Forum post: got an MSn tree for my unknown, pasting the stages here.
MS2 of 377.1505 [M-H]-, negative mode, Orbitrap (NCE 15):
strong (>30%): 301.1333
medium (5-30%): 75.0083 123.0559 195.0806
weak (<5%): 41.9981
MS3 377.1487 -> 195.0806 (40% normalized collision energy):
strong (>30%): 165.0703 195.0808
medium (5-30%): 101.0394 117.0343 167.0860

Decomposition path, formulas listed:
C22H21N2O4- -(C8H10N2O3)-> C14H11O-
1. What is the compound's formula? C22H22N2O4
2. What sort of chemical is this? Diphenylmethanes
3. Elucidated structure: COC(c1ccccc1)(c1ccccc1)C(Oc1nc(C)cc(C)n1)C(=O)O
4. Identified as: Ambrisentan
